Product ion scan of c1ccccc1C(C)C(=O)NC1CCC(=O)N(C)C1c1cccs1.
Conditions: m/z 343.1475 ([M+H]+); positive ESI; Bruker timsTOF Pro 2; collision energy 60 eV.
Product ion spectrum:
105.0701 999 C8H9+
97.0107 449 C5H5S+
77.0386 216 C6H5+
79.0541 209 C6H7+
138.0378 208 C7H8NS+
103.0545 196 C8H7+
135.0269 134 C8H7S+
180.0481 94 C9H10NOS+
152.0532 76 C8H10NS+
81.0448 76
96.0682 69 C5H8N2+
68.0496 55 C4H6N+
91.0539 40 C7H7+
111.0267 37 C6H7S+
119.0735 31 C8H9N+
82.0285 29 C4H4NO+
Collision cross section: 180.2
